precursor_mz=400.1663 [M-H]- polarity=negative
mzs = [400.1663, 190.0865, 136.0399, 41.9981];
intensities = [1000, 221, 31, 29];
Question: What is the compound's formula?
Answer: C24H23N3O3
Question: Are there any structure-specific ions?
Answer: 41.9981 = cyanate
Question: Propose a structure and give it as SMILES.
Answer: O=C(Nc1ccc(CNC(=O)c2ccccc2OCC2CC2)cc1)c1ccncc1
Question: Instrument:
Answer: Orbitrap ID-X
Question: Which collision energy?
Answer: 20% (normalized)
